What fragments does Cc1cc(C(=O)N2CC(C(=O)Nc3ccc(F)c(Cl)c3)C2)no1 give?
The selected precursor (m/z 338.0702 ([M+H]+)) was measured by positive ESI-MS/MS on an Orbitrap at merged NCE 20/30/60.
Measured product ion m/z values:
# INTENSE [>30%]
212.0273 158.0166 128.0340 55.0177
# MODERATE [5-30%]
338.0698 200.0272 193.0608 184.0323 182.0168 181.0608 177.0586 170.0167 149.0633 148.0556 144.0010 139.0502 127.0501 96.0443 54.0337 43.0178
